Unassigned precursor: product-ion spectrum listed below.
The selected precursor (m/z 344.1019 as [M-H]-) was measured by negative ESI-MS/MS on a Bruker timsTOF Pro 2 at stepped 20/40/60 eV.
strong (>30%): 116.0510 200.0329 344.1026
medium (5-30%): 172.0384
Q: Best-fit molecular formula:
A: C18H14F3N3O
Q: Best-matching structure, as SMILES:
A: n1(-c2ccccc2C(=O)NCc2cccc(C(F)(F)F)c2)cccn1
